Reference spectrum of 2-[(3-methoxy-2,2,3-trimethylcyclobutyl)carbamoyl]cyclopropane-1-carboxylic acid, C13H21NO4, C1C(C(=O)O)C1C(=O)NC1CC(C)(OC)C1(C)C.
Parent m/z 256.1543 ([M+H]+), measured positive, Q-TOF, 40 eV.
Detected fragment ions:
30-100% at m/z 95.0860 [C7H11+].
5-30% at m/z 67.0547 [C5H7+]	79.0549 [C6H7+]	91.0550 [C7H7+]	93.0703 [C7H9+]	113.0239 [C5H5O3+].
0-5% at m/z 73.0656 [C4H9O+]	77.0392	80.0624 [C6H8+]	112.0398 [C5H6NO2+]	112.1127 [C7H14N+]	127.1124 [C8H15O+].
CCS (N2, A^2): 164.5
